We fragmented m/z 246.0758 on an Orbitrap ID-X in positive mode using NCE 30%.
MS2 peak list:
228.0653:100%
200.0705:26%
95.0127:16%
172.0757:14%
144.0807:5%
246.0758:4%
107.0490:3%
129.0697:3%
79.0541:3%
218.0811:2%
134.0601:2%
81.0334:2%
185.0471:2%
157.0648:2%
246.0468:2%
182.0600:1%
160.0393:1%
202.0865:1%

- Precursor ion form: [M+H]+
- Mass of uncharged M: 245.0688
- Give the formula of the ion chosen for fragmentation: C13H12NO4+
- Formula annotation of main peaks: 228.0653 C13H10NO3+, 200.0705 C12H10NO2+, 172.0757 C11H10NO+, 144.0807 C10H10N+, 95.0127 C5H3O2+
- Give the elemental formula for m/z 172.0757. C11H10NO+
- Mass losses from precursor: H2O (water) to 228.0653; CH2O2 (formic acid (or H2O + CO)) to 200.0705
- Based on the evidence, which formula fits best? C13H11NO4
- What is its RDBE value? 9
- Groups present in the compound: carboxylic acid; amide; benzene ring; furan
- Which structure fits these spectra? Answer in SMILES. Cc1ccc(C(=O)O)cc1NC(=O)c1ccco1
